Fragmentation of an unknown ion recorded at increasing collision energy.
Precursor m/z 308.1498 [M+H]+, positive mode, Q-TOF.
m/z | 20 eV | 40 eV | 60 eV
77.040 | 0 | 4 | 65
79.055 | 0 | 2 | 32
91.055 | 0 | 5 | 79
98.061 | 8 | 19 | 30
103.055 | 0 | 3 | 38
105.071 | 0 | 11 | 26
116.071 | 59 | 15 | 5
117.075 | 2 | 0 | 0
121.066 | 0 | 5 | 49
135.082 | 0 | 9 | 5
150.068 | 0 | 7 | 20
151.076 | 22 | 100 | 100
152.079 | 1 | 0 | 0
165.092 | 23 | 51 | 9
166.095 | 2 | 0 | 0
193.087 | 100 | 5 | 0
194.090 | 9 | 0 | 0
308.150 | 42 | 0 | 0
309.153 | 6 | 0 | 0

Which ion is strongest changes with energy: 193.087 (C11H13O3+) at the low end, 151.076 (C9H11O2+) at the high end.
Q: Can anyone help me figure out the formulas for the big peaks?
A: 193.087 C11H13O3+; 165.092 C10H13O2+; 151.076 C9H11O2+; 150.068 C9H10O2+; 121.066 C8H9O+; 116.071 C5H10NO2+; 105.071 C8H9+; 103.055 C8H7+
Q: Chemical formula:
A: C16H21NO5
Q: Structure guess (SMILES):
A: O(C)c1cc(CCC(=O)N2CCC(C(=O)O)C2)cc(OC)c1
